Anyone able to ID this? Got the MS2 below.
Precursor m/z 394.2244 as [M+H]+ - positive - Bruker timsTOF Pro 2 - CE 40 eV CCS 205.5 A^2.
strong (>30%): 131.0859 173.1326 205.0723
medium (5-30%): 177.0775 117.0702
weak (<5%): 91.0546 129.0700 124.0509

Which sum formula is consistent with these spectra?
C22H27N5O2
Structure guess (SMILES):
CC(C)c1ccc2c(c1)C(NC(=O)CCc1nc3c(cnn3C)c(=O)[nH]1)CCC2
